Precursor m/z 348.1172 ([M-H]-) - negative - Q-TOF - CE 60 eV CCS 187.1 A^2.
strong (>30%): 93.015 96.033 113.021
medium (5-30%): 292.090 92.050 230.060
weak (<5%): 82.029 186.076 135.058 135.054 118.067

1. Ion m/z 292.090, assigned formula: C14H12F2N3O2-
2. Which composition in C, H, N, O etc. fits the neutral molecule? C17H17F2N3O3
3. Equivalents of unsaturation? 10
4. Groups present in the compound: amide, benzene ring, piperidine, aryl fluoride
5. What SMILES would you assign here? Cc1cc(NC(=O)C2CCN(C(=O)c3c(F)cccc3F)CC2)no1
